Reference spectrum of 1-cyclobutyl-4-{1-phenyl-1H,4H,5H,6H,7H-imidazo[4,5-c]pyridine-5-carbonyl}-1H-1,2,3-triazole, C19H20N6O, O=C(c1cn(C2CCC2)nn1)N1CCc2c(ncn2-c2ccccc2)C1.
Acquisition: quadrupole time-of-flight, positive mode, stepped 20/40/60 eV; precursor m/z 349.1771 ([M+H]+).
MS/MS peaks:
349.1780:100 [C19H21N6O+]
321.1711:3
226.0986:12 [C13H12N3O+]
210.1038:3 [C13H12N3+]
207.0923:5
198.1036:82 [C12H12N3+]
183.0926:39 [C12H11N2+]
182.0852:6 [C12H10N2+]
171.0929:28 [C11H11N2+]
166.0662:3 [C12H8N+]
156.0820:12 [C11H10N+]
150.0672:5 [C7H8N3O+]
144.0818:3
129.0703:4
128.0575:3
124.0769:11
